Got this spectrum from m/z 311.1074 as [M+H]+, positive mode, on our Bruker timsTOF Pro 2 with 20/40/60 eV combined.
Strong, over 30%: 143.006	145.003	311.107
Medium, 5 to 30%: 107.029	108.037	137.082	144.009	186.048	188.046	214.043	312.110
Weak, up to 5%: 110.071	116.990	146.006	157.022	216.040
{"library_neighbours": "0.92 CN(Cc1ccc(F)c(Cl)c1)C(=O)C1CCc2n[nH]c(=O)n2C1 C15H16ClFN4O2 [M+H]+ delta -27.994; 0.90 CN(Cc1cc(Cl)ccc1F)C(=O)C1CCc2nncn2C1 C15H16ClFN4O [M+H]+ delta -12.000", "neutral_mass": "310.0997", "candidate_formulas": "C12H23O5PS (-0.8 ppm), C14H16ClFN4O (+1.5 ppm), C22H14O2 (+2.4 ppm), C11H16F2N2O6 (+8.0 ppm), C10H20FN4O2PS (-8.8 ppm); 54 CHNOPSFCl formulas within 10 ppm", "formula": "C14H16ClFN4O", "fragments": "214.043 C10H10ClFNO+; 186.048 C9H10ClFN+; 143.006 C7H5ClF+; 108.037 C7H5F+; 107.029 C7H4F+", "smiles": "C(c1cc(F)ccc1Cl)N1CCOC(c2nc(C)n[nH]2)C1", "name": "4-[(2-chloro-5-fluorophenyl)methyl]-2-(3-methyl-1H-1,2,4-triazol-5-yl)morpholine"}
